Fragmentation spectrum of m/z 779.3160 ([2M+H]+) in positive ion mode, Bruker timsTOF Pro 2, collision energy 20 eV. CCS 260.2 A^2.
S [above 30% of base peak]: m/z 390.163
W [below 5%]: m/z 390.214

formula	C20H21F2N3O3
